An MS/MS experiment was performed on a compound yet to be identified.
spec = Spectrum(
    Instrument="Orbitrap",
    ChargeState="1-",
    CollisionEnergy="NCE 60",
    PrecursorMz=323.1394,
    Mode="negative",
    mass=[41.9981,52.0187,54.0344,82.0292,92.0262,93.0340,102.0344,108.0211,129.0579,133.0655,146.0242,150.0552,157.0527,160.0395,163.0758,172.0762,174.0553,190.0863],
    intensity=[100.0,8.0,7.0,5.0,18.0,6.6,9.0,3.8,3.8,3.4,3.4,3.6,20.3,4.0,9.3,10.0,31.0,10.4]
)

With [M-H]- as the ion type, we get M = 323.1394 + 1.0073 = 324.1467.
A 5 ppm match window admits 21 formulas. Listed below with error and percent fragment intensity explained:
C14H21ClN6O +0.4 ppm, 99%
C13H21N6O2P +1.0 ppm, 100%
C19H20N2O3 -2.2 ppm, 100%
C12H17FN8O2 +2.5 ppm, 100%
Parsimony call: C19H20N2O3 (-2.2 ppm, RDBE 11) beats C13H21N6O2P, which covers the fragments equally but needs more heteroatom kinds.
Assign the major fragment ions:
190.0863 C11H12NO2-, loss of C8H7NO
174.0553 C10H8NO2-, loss of C9H11NO
172.0762 C11H10NO-, loss of C8H9NO2
163.0758 C10H11O2-, loss of C9H8N2O
157.0527 C10H7NO-, loss of C9H12NO2
92.0262 C6H4O-, loss of C13H15N2O2
41.9981 CNO-, loss of C18H19NO2; cyanate
The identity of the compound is c1(OC)cccc(C(=O)NC2CCC(=O)NC2c2ccccc2)c1, formula C19H20N2O3.
